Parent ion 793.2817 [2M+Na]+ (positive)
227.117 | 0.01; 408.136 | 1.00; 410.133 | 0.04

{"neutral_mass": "385.1460", "formula": "C20H23N3O3S", "instrument": "Bruker timsTOF Pro 2", "collision_energy": "60 eV", "ccs": "263.5"}
